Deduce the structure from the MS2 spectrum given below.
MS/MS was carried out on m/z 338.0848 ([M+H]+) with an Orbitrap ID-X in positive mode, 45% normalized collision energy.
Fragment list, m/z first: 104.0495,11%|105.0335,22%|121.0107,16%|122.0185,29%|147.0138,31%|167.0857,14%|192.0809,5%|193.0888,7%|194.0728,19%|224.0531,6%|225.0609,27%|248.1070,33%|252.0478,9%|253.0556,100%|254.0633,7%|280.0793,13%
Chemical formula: C19H15NO3S. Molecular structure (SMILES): O=C1OCCC1Sc1nc(-c2ccccc2)c(-c2ccccc2)o1. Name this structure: 3-[(4,5-diphenyl-1,3-oxazol-2-yl)sulfanyl]dihydro-2(3H)-furanone.
